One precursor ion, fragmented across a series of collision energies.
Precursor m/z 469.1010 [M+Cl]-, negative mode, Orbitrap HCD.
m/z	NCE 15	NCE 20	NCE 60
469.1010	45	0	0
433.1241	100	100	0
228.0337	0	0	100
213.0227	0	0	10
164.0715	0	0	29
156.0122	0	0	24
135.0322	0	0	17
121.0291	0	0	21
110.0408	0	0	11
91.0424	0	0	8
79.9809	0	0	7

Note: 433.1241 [C21H22FN2O5S-] is the top peak at low CE, replaced by 228.0337 [C9H10NO4S-] once the energy is high.
- MolecularFormula: C21H23FN2O5S
- Structure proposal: CCOC(=O)c1cccc(S(=O)(=O)N2CCC(C(=O)Nc3ccc(F)cc3)CC2)c1
